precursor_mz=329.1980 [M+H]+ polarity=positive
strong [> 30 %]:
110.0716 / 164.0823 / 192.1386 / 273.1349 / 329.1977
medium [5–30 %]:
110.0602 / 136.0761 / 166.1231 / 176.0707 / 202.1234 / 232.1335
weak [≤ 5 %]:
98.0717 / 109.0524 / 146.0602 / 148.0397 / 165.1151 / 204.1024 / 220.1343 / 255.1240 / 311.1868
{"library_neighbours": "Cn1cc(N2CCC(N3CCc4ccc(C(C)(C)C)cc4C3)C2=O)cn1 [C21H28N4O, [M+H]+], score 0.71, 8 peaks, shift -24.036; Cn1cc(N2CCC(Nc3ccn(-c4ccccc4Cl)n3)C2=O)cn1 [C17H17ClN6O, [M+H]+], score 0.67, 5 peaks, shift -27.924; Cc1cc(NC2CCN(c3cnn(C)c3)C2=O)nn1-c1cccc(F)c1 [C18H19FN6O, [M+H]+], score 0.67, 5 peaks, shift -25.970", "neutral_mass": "328.1899", "candidate_formulas": "C15H25FN4O3 (-1.1 ppm), C18H24N4O2 (+2.4 ppm), C17H28O6 (+6.5 ppm); 30 CHNOPSFCl formulas within 10 ppm", "formula": "C18H24N4O2", "fragments": "273.1349 C14H17N4O2+; 192.1386 C12H18NO+; 110.0716 C5H8N3+", "smiles": "CC(C)COc1cccc(NC2CCN(c3cnn(C)c3)C2=O)c1", "instrument": "Bruker timsTOF Pro 2", "collision_energy": "20 eV", "ccs": "189.8"}
